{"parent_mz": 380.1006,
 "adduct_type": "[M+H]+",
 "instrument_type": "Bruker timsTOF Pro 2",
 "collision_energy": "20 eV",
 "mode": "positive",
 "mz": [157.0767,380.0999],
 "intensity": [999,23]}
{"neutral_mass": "379.0925", "formula": "C19H17N5S2", "rdbe": "14", "smiles": "c1csc(-c2nnc(SCc3ccc(-n4cccn4)cc3)n2C2CC2)c1"}
